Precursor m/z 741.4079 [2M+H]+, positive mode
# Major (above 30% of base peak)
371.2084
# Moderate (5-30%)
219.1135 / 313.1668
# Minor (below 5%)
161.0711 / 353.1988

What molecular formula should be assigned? C20H26N4O3
What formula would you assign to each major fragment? 371.2084 C20H27N4O3+; 313.1668 C17H21N4O2+; 219.1135 C12H15N2O2+
Which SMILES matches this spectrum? Cc1cc(C2CCCN2C(=O)c2ccc(N3CC(C)OC(C)C3)nc2)on1
Instrument: Bruker timsTOF Pro 2
Which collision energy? stepped 20/40/60 eV
Collision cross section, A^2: 271.3
